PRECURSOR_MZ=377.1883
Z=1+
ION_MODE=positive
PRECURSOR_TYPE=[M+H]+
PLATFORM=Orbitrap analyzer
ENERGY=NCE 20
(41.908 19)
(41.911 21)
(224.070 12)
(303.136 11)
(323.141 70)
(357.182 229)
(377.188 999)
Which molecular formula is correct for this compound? C21H21FN6. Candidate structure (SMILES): n1(C)cnc(-c2ccc(Nc3cc4c(ncn4CC4CC4)c(C)c3F)nc2)c1.
